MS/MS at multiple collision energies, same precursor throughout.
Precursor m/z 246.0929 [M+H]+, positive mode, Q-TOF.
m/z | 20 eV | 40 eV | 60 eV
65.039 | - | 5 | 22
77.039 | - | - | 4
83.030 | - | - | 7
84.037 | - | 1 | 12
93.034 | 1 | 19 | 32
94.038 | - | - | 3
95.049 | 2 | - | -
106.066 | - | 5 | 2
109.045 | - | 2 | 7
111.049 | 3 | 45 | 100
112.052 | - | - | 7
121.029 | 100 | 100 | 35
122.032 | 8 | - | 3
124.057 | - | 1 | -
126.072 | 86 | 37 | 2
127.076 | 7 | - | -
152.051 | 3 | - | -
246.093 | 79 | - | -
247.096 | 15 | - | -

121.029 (C7H5O2+) dominates at low energy and 111.049 (C6H6FN+) at high energy.
1. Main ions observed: 126.072 C7H9FN+; 121.029 C7H5O2+; 111.049 C6H6FN+; 93.034 C6H5O+; 65.039 C5H5+
2. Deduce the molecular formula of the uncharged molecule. C14H12FNO2
3. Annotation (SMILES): Cc1ccc(NC(=O)c2ccccc2O)cc1F
